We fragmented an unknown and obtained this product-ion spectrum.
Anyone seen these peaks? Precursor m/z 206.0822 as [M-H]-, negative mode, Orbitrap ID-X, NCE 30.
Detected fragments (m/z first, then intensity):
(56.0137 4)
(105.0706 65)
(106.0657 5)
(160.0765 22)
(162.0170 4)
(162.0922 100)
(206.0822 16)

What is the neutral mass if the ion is [M-H]-? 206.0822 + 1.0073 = 207.0895 Da.
For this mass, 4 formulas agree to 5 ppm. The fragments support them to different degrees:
C11H13NO3 -0.3 ppm, 98%
C9H15F2NS +0.7 ppm, 35%
C6H14ClN5O +3.8 ppm, 2%
C5H14N5O2P +4.7 ppm, 34%
m/z 162.0922 fits C10H12NO- from C11H13NO3 but has no sub-formula in C9H15F2NS.
Preferred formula C11H13NO3 -- -0.3 ppm, RDBE 6, strongest fragment support.
MS2 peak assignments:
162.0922 C10H12NO-, loss of carbon dioxide (CO2)
160.0765 C10H10NO-, loss of formic acid (or H2O + CO) (CH2O2)
106.0657 C7H8N-, loss of C4H4O3
105.0706 C8H9-, loss of C3H3NO3
56.0137 C2H2NO-, loss of C9H10O2
Q: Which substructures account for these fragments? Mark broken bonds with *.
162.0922 *CNC(=O)c1cc(C)cc(C)c1
160.0765 *CNC(=O)c1cc(C)cc(C)c1
105.0706 *c1cc(C)cc(C)c1
The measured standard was 3,5-dimethylbenzoic acid glycine (C11H13NO3), SMILES Cc1cc(C)cc(C(=O)NCC(=O)O)c1.
